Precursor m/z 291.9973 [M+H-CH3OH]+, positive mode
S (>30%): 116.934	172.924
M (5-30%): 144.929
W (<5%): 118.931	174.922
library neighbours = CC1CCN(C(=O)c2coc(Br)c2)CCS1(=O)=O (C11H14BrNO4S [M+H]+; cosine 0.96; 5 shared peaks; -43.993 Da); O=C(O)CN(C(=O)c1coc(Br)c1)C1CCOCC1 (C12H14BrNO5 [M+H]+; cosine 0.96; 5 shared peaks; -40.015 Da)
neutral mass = 323.0157
formula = C14H14BrNO3
fragments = 172.924 C5H2BrO2+, 144.929 C4H2BrO+, 116.934 C3H2Br+
smiles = COC(CNC(=O)c1coc(Br)c1)c1ccccc1
instrument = Bruker timsTOF Pro 2
collision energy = 60 eV
ccs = 166.7
